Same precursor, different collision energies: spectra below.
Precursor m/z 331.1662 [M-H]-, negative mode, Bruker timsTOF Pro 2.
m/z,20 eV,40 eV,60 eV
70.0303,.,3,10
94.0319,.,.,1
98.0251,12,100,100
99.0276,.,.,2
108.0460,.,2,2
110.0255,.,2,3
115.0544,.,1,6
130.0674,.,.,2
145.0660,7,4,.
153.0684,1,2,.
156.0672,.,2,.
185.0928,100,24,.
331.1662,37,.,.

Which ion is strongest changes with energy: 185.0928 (C8H13N2O3-) at the low end, 98.0251 (C4H4NO2-) at the high end.
FRAGMENTS: 185.0928 C8H13N2O3-, 98.0251 C4H4NO2-, 70.0303 C3H4NO-
FORMULA: C18H24N2O4
SMILES: COCCN1CC(C(=O)NC2(CO)Cc3ccccc3C2)CC1=O
